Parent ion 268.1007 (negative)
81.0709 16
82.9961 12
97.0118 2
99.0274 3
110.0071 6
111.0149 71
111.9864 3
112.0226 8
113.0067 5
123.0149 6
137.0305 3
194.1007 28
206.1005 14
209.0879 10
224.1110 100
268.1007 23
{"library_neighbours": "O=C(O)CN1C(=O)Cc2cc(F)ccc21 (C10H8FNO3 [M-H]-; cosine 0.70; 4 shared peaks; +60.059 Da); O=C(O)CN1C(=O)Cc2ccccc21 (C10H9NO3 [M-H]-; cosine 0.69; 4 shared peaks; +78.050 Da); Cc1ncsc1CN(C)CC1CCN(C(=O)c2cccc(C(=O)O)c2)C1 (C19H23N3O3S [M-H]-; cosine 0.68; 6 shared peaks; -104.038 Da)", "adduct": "[M-H]-", "formula": "C13H19NO3S", "smiles": "C1CCCC(CO)N(Cc2ccsc2C(=O)O)C1", "instrument": "Orbitrap ID-X, MSn scans merged into one pseudo-MS2", "collision_energy": "stepped or merged NCE 15/20/40/60"}
